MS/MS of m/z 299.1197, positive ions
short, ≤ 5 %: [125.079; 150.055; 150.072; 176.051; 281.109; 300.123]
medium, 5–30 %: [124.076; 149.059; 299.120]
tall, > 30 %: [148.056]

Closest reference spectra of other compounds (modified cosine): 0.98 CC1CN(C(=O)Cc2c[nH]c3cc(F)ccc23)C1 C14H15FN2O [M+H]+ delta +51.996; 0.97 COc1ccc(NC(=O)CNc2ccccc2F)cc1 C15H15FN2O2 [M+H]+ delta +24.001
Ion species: [M+H]+
Computed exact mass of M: 298.1118
Formula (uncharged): C17H15FN2O2
Fragmentation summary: 148.056 C9H7FN+, 124.076 C7H10NO+
Inferred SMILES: Cc1ccc(NC(=O)Cc2c[nH]c3cc(F)ccc23)cc1O
Instrument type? Bruker timsTOF Pro 2
CE: 20 eV
Collision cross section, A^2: 172.8
